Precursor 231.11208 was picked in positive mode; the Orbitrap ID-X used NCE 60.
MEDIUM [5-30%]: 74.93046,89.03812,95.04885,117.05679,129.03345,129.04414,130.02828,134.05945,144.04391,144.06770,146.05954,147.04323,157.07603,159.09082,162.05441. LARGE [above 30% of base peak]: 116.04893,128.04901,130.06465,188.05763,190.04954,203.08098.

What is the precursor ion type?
[M+H-H2O]+
Possible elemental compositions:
C7H17N6O2P (+1.2 ppm), C11H18F2N2S (-2.0 ppm), C8H16F4N2O2 (+2.3 ppm), C13H16N2O3 (-2.9 ppm); 6 CHNOPSFCl formulas within 5 ppm
So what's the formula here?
C13H16N2O3
IHD?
7
